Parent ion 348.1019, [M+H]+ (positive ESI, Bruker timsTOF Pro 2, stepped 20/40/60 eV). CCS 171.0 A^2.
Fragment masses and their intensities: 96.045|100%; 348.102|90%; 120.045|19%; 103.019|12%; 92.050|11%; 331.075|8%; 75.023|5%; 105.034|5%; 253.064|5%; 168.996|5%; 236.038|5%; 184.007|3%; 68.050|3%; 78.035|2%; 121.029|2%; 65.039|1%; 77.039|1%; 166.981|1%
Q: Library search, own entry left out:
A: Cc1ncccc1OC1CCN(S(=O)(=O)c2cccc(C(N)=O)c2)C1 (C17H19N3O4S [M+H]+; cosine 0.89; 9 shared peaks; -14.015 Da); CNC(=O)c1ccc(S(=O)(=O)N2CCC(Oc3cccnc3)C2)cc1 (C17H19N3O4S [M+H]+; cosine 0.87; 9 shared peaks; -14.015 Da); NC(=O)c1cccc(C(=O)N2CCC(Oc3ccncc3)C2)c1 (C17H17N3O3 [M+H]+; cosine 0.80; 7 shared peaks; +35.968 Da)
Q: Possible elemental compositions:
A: C10H23Cl2N5O2S (-0.9 ppm), C16H17N3O4S (+1.9 ppm), C17H13N7S (-2.0 ppm), C15H20Cl2FN3O (-6.1 ppm), C11H21ClF2N3O3P (-8.9 ppm); 84 CHNOPSFCl formulas within 10 ppm
Q: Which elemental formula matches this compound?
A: C16H17N3O4S
Q: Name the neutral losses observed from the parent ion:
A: H3N (ammonia) to 331.075
Q: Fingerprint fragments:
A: 105.034 = benzoyl
Q: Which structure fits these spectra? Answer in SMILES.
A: NC(=O)c1cccc(S(=O)(=O)N2CCC(Oc3cccnc3)C2)c1
